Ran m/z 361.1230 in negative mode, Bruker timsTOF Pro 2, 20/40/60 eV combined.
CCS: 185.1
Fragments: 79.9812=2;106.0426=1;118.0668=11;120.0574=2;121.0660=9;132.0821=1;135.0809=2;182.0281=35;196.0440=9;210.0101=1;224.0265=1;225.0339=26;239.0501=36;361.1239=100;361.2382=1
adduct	[M-H]-
formula	C18H22N2O4S
precursor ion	C18H21N2O4S-
fragments	225.0339 C9H9N2O3S-, 196.0440 C9H10NO2S-, 182.0281 C8H8NO2S-, 121.0660 C8H9O-, 118.0668 C8H8N-
smiles	COc1cc(CC(=O)NC(C)c2cccc(S(N)(=O)=O)c2)ccc1C
